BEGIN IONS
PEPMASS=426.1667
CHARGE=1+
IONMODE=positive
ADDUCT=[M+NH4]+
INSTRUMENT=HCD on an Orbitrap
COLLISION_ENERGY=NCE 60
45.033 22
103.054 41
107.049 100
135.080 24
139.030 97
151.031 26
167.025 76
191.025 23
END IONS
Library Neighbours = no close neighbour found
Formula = C21H25ClO6
Fragments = 191.025 C11H8ClO+, 167.025 C9H8ClO+, 151.031 C9H8Cl+, 139.030 C8H8Cl+, 135.080 C9H11O+, 107.049 C7H7O+, 103.054 C8H7+, 45.033 C2H5O+
Class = Organooxygen compounds / Carbohydrates and carbohydrate conjugates
Name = Dapagliflozin
Smiles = CCOc1ccc(Cc2cc(C3OC(CO)C(O)C(O)C3O)ccc2Cl)cc1
